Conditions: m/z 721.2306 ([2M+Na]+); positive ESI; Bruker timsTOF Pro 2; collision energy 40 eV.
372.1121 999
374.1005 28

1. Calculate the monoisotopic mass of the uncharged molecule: 349.1209
2. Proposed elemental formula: C15H19N5O3S
3. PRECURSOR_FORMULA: C30H38N10NaO6S2+
